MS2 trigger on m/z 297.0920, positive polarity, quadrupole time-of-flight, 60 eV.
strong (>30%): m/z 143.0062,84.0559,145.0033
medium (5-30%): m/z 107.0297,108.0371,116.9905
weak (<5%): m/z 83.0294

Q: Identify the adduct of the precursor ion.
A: [M+H]+
Q: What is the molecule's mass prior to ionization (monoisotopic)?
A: 296.0840
Q: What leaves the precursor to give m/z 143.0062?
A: C6H10N4O
Q: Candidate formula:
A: C13H14ClFN4O
Q: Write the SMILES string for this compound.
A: CN(Cc1ncnn1C)C(=O)Cc1c(F)cccc1Cl
